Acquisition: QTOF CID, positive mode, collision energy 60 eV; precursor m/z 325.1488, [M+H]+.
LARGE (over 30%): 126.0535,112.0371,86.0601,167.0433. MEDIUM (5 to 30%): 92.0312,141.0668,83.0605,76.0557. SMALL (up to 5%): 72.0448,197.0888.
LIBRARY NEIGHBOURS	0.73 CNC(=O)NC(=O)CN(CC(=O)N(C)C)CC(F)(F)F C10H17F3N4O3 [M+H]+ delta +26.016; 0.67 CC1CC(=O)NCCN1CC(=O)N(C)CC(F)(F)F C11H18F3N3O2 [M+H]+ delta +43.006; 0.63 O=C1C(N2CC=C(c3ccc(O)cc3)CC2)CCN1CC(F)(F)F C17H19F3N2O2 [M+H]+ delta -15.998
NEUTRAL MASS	324.1409
CANDIDATE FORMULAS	C13H24O9 (-1.6 ppm), C12H19F3N4O3 (+1.8 ppm), C14H25FO5S (+2.6 ppm), C18H17FN4O (+8.9 ppm); 43 CHNOPSFCl formulas within 10 ppm
FORMULA	C12H19F3N4O3
SMILES	CN(C)C(=O)CN(CC(=O)NC(=O)NC1CC1)CC(F)(F)F
